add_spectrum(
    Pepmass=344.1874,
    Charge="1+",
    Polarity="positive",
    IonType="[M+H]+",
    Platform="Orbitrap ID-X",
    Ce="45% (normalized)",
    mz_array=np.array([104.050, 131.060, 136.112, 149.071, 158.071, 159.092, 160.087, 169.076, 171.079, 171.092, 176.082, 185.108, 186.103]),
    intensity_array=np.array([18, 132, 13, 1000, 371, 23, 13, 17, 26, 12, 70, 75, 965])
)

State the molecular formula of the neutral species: C21H21N5
Structural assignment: Cc1cc(C)c(C#N)c(N2CC(n3c(C4CC4)nc4ccccc43)C2)n1
